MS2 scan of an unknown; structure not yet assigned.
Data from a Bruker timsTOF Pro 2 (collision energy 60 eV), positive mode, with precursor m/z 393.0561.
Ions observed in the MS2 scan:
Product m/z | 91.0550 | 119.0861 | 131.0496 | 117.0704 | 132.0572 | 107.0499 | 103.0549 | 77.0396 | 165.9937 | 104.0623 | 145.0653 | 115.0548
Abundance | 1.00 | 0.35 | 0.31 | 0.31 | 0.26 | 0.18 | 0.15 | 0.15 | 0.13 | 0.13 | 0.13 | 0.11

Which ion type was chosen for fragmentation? [M+H]+
Monoisotopic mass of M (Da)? 392.0476
Proposed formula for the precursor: C15H16F3N2O3S2+
Main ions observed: 145.0653 C10H9O+; 132.0572 C9H8O+; 131.0496 C9H7O+; 117.0704 C9H9+; 104.0623 C8H8+
Give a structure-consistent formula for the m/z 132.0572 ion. C9H8O+
Neutral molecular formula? C15H15F3N2O3S2
Elucidated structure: CC1(C)Cc2cccc(S(=O)(=O)NCc3nc(C(F)(F)F)cs3)c2O1
